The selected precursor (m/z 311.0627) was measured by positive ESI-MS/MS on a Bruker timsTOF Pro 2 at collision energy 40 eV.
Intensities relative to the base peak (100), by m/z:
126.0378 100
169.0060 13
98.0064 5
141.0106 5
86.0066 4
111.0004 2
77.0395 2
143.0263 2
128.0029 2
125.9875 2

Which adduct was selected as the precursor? [M+H]+
Give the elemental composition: C14H15ClN2O2S
Can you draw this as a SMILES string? COc1cc(C(=O)NC(C)(C)c2nccs2)ccc1Cl
Which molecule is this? 4-chloro-3-methoxy-N-[2-(1,3-thiazol-2-yl)propan-2-yl]benzamide
